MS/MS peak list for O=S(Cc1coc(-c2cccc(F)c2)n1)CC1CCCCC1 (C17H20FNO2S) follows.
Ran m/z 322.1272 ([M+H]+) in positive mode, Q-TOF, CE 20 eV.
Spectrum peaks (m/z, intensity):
mass	rel_int %	ion
176.051	100	C10H7FNO+
177.058	52	C10H8FNO+
148.056	18	C9H7FN+
322.128	18	C17H21FNO2S+
121.045	11
95.086	8	C7H11+
123.024	7
194.062	5
129.074	4	C7H13S+
226.033	3	C10H9FNO2S+
